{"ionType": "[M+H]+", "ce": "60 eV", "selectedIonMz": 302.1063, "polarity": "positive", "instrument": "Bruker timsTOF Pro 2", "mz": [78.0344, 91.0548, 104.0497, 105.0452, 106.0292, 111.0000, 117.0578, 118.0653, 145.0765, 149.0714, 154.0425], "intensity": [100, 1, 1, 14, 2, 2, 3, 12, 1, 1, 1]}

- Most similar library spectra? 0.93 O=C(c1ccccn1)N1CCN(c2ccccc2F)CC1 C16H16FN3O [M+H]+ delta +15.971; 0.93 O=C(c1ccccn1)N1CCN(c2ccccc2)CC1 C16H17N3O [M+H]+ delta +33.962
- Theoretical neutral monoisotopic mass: 301.0982
- State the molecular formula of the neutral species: C16H16ClN3O
- What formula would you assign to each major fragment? 118.0653 C8H8N+, 105.0452 C6H5N2+, 78.0344 C5H4N+
- Annotated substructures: amide; aniline nitrogen; benzene ring; pyridine; piperazine; aryl chloride
- What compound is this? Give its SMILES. O=C(c1ccccn1)N1CCN(c2cccc(Cl)c2)CC1
